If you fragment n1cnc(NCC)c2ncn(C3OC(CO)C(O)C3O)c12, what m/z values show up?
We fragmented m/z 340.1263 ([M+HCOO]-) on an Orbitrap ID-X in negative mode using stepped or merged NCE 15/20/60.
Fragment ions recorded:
44.9978:52 133.0394:10[C5H3N5-] 134.0472:13[C5H4N5-] 162.0784:100[C7H8N5-] 294.1202:12[C12H16N5O4-] 340.1252:3
